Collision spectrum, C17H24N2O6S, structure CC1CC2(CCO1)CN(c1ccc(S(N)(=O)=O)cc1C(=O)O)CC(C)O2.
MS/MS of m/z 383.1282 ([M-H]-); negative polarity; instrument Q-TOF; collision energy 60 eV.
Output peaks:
77.966; I=878 = NO2S- / 79.982; I=611 = H2NO2S- / 93.035; I=843 = C6H5O- / 107.037; I=174 / 107.041; I=128 / 119.061; I=277 / 146.059; I=180 = C9H8NO- / 155.004; I=116 = C6H5NO2S- / 156.012; I=388 = C6H6NO2S- / 172.008; I=393 = C6H6NO3S- / 183.023; I=1000 = C7H7N2O2S- / 235.054; I=525 = C11H11N2O2S-
Ion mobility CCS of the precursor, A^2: 192.6
